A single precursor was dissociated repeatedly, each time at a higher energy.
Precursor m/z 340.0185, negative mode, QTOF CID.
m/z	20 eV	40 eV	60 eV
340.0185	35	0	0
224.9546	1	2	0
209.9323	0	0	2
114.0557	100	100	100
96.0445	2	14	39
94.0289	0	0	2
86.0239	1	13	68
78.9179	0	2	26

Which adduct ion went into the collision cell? [M-H]-. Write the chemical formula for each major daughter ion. 114.0557 C5H8NO2-, 96.0445 C5H6NO-, 86.0239 C3H4NO2-, 78.9179 Br-. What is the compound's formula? C14H16BrNO4. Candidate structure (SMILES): c1(CC(=O)NC2(C(=O)O)CCC2)cc(OC)ccc1Br. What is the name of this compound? 1-[2-(2-bromo-5-methoxyphenyl)acetamido]cyclobutane-1-carboxylic acid.
